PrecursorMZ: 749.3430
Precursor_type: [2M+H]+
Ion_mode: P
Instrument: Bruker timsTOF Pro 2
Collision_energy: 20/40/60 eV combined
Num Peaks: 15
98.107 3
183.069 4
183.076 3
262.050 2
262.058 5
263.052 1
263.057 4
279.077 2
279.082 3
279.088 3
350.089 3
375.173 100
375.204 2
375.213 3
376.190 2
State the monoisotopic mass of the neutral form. 374.1664. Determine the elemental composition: C20H26N2O3S. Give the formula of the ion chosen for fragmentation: C40H53N4O6S2+. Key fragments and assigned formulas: 375.173 C20H27N2O3S+. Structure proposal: CC(NCc1cccnc1Oc1cccc(S(C)(=O)=O)c1)C1CCCC1.
